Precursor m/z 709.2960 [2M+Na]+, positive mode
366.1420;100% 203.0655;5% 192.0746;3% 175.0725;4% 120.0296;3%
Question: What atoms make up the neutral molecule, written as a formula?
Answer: C18H21N3O4
Question: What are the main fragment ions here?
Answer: 366.1420 C18H21N3NaO4+
Question: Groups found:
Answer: amide, benzene ring, morpholine
Question: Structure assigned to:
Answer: 2-(2,3-dihydro-1H-inden-5-yloxy)-1-[3-(5-methyl-1,3,4-oxadiazol-2-yl)morpholin-4-yl]ethan-1-one
Question: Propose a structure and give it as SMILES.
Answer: Cc1nnc(C2COCCN2C(=O)COc2ccc3c(c2)CCC3)o1
Question: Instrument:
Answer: Bruker timsTOF Pro 2
Question: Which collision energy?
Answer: 60 eV
Question: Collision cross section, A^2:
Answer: 258.8
